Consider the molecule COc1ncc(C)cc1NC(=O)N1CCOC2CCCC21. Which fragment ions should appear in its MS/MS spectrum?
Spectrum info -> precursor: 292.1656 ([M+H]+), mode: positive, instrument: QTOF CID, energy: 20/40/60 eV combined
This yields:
94.054	3	C5H6N2+
105.046	5	C6H5N2+
106.053	3	C6H6N2+
122.048	2	C6H6N2O+
128.108	8	C7H14NO+
133.041	2	C7H5N2O+
150.043	44	C7H6N2O2+
165.067	100	C8H9N2O2+
292.167	31	C15H22N3O3+
Ion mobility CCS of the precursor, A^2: 173.9
